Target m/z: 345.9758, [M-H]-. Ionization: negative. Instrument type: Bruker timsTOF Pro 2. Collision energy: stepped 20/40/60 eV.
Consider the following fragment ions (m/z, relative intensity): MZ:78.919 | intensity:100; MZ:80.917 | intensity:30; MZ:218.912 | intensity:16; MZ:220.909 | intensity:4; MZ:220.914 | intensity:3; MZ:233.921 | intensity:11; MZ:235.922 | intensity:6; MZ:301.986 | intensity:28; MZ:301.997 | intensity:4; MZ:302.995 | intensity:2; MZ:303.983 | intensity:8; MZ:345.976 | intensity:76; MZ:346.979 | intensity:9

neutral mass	346.9827
precursor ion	C12H13BrNO4S-
fragments	301.986 C11H13BrNO2S-; 218.912 C6H4BrO2S-; 78.919 Br-
neutral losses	CO2 (carbon dioxide) to 301.986
diagnostic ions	78.919 = bromide
formula	C12H14BrNO4S
rdbe	6
groups	carboxylic acid; sulfonamide; benzene ring; piperidine; aryl bromide
smiles	O=S(=O)(c1ccccc1Br)N1CCC(C(=O)O)CC1
name	1-(2-bromobenzenesulfonyl)piperidine-4-carboxylic acid
